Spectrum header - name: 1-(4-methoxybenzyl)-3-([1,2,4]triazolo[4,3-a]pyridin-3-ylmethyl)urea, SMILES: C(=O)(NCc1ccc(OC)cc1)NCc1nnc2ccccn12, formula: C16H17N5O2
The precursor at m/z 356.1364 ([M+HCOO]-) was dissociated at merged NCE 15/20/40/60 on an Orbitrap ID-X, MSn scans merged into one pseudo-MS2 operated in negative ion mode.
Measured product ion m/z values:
m/z = 44.998 | y = 100,
m/z = 118.041 | y = 89 | ion = C6H4N3-,
m/z = 310.130 | y = 34 | ion = C16H16N5O2-,
m/z = 91.030 | y = 9,
m/z = 173.046 | y = 4 | ion = C8H5N4O-,
m/z = 191.082 | y = 4 | ion = C10H11N2O2-,
m/z = 147.067 | y = 3,
m/z = 41.014 | y = 3 | ion = CHN2-
